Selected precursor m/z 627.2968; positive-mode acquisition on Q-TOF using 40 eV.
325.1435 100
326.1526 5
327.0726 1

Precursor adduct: [2M+Na]+. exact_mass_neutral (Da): 302.1543. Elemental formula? C16H19FN4O. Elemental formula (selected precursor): C32H38F2N8NaO2+.
